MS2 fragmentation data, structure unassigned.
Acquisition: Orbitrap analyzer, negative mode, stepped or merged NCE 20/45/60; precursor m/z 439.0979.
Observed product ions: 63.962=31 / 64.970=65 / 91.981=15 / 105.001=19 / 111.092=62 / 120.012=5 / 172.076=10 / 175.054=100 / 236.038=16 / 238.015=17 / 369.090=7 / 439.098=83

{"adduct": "[M-H]-", "formula": "C17H23F3N2O4S2", "smiles": "c1cc(C(F)(F)F)ccc1CS(=O)(=O)NCC1CCN(S(=O)(=O)C2CC2)CC1"}
